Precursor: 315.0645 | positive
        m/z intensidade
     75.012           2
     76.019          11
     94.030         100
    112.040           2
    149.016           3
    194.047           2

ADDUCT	[M+H]+
NEUTRAL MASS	314.0571
FORMULA	C15H11ClN4O2
FRAGMENTS	94.030 C5H4NO+; 76.019 C5H2N+
SMILES	O=C(Nc1cc(-c2cccc(Cl)c2)n[nH]1)c1cc(O)ccn1
NAME	N-[3-(3-chlorophenyl)-1H-pyrazol-5-yl]-4-hydroxypyridine-2-carboxamide
INSTRUMENT	Bruker timsTOF Pro 2
COLLISION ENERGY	60 eV
CCS	176.9
